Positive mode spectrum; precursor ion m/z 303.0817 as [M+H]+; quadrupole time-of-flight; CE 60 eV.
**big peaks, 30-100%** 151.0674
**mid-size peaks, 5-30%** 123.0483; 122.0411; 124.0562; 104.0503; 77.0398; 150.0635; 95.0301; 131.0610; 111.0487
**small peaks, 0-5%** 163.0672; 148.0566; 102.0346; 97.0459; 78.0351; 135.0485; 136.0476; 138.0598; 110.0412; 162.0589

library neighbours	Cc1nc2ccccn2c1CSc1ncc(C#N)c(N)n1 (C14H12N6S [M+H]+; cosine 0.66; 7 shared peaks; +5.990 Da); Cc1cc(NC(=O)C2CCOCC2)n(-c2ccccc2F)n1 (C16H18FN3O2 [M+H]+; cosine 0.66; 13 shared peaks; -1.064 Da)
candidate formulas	C13H19O4PS (+0.9 ppm), C12H15FN2O4S (+2.5 ppm), C9H19FN2O4S2 (-8.6 ppm); 59 CHNOPSFCl formulas within 10 ppm
formula	C12H15FN2O4S
smiles	COC(=O)CNc1cc(N2CCCS2(=O)=O)ccc1F
